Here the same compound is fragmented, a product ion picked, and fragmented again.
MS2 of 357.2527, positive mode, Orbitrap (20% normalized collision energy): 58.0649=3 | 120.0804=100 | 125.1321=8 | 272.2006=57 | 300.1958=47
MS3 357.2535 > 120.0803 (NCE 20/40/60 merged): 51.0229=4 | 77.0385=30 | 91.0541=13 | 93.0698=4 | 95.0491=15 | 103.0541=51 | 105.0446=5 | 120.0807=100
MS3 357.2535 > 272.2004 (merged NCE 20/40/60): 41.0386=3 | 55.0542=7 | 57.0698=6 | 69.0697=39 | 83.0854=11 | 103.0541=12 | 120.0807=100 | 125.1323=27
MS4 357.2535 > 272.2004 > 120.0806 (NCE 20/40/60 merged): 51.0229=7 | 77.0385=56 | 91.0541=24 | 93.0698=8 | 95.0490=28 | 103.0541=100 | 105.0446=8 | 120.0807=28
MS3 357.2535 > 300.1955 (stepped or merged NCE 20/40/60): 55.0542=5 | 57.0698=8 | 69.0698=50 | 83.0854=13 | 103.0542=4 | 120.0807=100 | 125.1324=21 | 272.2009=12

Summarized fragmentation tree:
C22H33N2O2+ -(C14H23NO2)-> C8H10N+
C22H33N2O2+ -(C4H7NO)-> C18H26NO+ -(C10H16O)-> C8H10N+
C22H33N2O2+ -(C3H7N)-> C19H26NO2+
1. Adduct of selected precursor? [M+H]+
2. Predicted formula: C22H32N2O2
3. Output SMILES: CC(C)C1CCC(C(=O)NC(Cc2ccccc2)C(=O)NC2CC2)CC1
